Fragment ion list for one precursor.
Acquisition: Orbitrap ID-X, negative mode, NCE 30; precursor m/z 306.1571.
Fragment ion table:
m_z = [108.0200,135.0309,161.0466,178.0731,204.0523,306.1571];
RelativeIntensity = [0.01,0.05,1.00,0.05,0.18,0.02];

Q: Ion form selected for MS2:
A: [M-H]-
Q: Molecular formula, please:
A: C14H21N5O3
Q: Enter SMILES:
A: CC(C)CC(C)OC(=O)NC(C)c1nnc2c(=O)[nH]ccn12
